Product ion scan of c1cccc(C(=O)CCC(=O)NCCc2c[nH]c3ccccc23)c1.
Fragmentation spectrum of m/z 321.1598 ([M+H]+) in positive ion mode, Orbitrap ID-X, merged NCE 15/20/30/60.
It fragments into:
mass/charge | Rel. Int. (%) | Ion
---: | ---: | ---:
95.049 | 3 | 
105.033 | 62 | C7H5O+
105.069 | 4 | C8H9+
115.054 | 11 | C9H7+
117.070 | 7 | C9H9+
133.064 | 28 | C9H9O+
144.081 | 39 | C10H10N+
161.060 | 100 | C10H9O2+
161.107 | 20 | C10H13N2+
293.129 | 3 | 
303.150 | 5 | C20H19N2O+
321.160 | 17 | C20H21N2O2+
